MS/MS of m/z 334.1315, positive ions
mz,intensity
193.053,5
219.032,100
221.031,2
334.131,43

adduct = [M+H]+
formula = C17H20ClN3O2
fragments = 219.032 C11H8ClN2O+, 193.053 C10H10ClN2+
smiles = Cc1c(C(=O)NCC2CCCOC2)cnn1-c1cccc(Cl)c1
instrument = Bruker timsTOF Pro 2
collision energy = 20 eV
ccs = 184.6
